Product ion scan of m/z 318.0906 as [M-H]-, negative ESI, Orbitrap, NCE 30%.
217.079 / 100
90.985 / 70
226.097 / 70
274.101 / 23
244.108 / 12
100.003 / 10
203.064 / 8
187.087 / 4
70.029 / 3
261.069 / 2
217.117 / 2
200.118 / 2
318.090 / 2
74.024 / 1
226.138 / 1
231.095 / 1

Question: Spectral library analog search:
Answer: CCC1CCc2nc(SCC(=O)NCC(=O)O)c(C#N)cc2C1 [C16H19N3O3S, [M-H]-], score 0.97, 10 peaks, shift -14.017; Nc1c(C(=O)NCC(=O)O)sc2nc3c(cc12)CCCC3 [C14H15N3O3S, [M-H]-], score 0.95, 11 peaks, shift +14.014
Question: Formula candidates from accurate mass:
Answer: C12H15F2N3O5 (-0.3 ppm), C9H22ClN3O5S (+3.2 ppm), C15H14FN3O4 (+3.3 ppm), C15H17N3O3S (-3.7 ppm), C9H16F3N3O6 (-3.9 ppm); 29 CHNOPSFCl formulas within 5 ppm
Question: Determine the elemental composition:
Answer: C15H17N3O3S
Question: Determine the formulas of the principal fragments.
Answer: 274.101 C14H16N3OS-, 217.079 C12H13N2S-, 203.064 C11H11N2S-, 100.003 C3H2NO3-
Question: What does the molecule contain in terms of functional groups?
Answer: carboxylic acid, amide, nitrile, thioether, pyridine
Question: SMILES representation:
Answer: N#Cc1cc2c(nc1SCC(=O)NCC(=O)O)CCCCC2
